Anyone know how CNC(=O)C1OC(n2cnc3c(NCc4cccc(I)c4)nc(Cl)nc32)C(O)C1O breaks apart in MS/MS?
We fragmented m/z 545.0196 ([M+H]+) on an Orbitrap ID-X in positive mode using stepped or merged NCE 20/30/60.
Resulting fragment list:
minor, below 5% | 57.033; 58.029; 90.046; 545.018
moderate, 5-30% | 160.061; 385.967
major, above 30% of base peak | 85.028; 216.951
